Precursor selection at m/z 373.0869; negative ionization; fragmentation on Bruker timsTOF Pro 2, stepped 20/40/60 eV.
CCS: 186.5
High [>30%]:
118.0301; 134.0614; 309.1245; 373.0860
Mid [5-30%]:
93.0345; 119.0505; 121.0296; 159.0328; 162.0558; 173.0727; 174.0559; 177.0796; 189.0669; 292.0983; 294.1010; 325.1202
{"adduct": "[M-H]-", "neutral_mass": "374.0936", "formula": "C18H18N2O5S", "rdbe": "11", "groups": "methoxy, sulfonamide, benzene ring", "smiles": "C1c2cccc(OC)c2OCC1NS(=O)(=O)Cc1noc2ccccc12"}
